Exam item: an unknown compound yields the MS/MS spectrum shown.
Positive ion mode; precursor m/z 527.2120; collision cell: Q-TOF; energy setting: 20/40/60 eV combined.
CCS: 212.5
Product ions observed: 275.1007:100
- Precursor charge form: [2M+Na]+
- Suggest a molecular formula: C12H16N2O4
- Structural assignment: Cn1cccc1C(=O)N1CCOCC1CC(=O)O
